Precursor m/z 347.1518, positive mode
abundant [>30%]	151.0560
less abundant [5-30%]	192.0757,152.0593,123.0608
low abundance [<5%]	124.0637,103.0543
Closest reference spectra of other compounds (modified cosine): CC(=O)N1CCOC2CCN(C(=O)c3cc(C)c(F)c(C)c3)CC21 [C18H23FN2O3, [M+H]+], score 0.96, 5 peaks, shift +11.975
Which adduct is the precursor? [M+H]+
State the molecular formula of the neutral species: C17H19FN4O3
Structure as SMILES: Cc1cc(C(=O)N2CCC(n3cc(C(=O)O)nn3)CC2)cc(C)c1F
Assigned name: 1-[1-(4-fluoro-3,5-dimethylbenzoyl)piperidin-4-yl]-1H-1,2,3-triazole-4-carboxylic acid
Instrument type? Bruker timsTOF Pro 2
CE: 40 eV
CCS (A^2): 182.5
